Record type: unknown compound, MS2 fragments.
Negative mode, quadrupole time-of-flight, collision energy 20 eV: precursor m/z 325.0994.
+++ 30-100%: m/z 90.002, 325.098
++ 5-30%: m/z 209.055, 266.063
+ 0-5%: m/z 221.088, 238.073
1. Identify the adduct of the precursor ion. [M-H]-
2. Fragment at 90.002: C2H4NOS-
3. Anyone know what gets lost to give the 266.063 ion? C2H5NO
4. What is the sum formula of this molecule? C18H18N2O2S
5. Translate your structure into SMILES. CN(C(=O)CSCC(N)=O)C1c2ccccc2-c2ccccc21
